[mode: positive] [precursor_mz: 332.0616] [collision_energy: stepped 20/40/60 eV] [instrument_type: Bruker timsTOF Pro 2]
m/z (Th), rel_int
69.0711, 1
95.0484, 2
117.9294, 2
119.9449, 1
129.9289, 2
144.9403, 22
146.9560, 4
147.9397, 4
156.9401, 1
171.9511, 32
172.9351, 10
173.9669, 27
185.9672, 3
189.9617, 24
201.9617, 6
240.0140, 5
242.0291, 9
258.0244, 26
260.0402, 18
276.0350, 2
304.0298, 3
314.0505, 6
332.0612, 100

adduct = [M+H]+
neutral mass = 331.0532
formula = C12H18BrN3O3
smiles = c1nc(C(=O)OCC)nc(NCC(C)(C)CO)c1Br
name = ethyl 5-bromo-4-[(3-hydroxy-2,2-dimethylpropyl)amino]pyrimidine-2-carboxylate
